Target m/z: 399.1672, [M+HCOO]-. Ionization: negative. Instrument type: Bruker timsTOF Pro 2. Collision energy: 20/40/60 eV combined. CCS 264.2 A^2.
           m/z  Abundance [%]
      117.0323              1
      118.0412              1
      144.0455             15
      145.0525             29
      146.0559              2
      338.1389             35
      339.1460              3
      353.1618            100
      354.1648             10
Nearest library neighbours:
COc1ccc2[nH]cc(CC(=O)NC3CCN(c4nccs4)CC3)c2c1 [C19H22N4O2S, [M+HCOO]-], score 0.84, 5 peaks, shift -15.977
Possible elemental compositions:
C19H22N4O3 (-0.5 ppm), C12H28ClN6O2P (-2.8 ppm), C20H20F2N4 (+9.6 ppm); 52 CHNOPSFCl formulas within 10 ppm
Which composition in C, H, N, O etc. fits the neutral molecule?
C19H22N4O3
Looking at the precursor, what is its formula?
C20H23N4O5-
MS2 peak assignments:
353.1618 C19H21N4O3-, 144.0455 C9H6NO-
Unsaturation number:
11
What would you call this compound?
2-(5-methoxy-1H-indol-3-yl)-N-{1-[(oxolan-2-yl)methyl]-1H-pyrazol-4-yl}acetamide
What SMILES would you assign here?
COc1ccc2[nH]cc(CC(=O)Nc3cnn(CC4CCCO4)c3)c2c1
